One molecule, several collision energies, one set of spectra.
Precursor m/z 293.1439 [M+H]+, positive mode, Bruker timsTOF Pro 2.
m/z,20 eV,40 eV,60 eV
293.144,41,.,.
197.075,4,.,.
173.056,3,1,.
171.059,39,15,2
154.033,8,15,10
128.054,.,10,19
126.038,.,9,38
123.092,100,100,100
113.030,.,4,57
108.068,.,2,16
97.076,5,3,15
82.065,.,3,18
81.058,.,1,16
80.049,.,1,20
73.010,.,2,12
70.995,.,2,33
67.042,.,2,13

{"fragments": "171.059 C7H11N2OS+, 154.033 C7H8NOS+, 128.054 C6H10NS+, 126.038 C6H8NS+, 123.092 C7H11N2+, 113.030 C5H7NS+, 108.068 C6H8N2+, 97.076 C5H9N2+", "formula": "C14H20N4OS", "smiles": "C(C)c1nc(C)c(C(=O)NC(C)c2cnn(C)c2C)s1"}
